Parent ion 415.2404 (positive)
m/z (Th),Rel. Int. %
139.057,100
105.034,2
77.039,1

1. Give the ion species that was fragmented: [M+H]+
2. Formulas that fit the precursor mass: C24H31FN2O3 (+3.0 ppm), C18H40Cl2N4S (-4.7 ppm), C19H40FO4PS (-9.1 ppm), C21H41Cl2FS (+9.9 ppm); 82 CHNOPSFCl formulas within 10 ppm
3. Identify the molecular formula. C24H31FN2O3
4. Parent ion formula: C24H32FN2O3+
5. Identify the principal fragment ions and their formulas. 139.057 C8H8FO+
6. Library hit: N-{1-[(3-fluoro-4-methoxyphenyl)methyl]piperidin-4-yl}-2-[4-(propan-2-yl)phenoxy]acetamide
7. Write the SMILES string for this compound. COc1ccc(CN2CCC(NC(=O)COc3ccc(C(C)C)cc3)CC2)cc1F
8. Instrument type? Bruker timsTOF Pro 2
9. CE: 40 eV
10. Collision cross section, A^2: 208.5
